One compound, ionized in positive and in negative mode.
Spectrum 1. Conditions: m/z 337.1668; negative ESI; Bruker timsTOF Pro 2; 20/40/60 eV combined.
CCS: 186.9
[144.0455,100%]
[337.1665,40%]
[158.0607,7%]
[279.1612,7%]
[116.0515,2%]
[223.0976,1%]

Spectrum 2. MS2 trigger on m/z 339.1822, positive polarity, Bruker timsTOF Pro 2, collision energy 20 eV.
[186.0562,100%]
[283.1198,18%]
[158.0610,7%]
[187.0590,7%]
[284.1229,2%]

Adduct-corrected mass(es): 338.1741 from 337.1668 as [M-H]-; 338.1749 from 339.1822 as [M+H]+.
{"formula": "C19H22N4O2", "fragments": "from the [M+H]+ precursor, 283.1198 C15H15N4O2+, 186.0562 C11H8NO2+, 158.0610 C10H8NO+", "smiles": "Cc1cc(NC(=O)COc2cccc3cccnc23)n(C(C)(C)C)n1"}
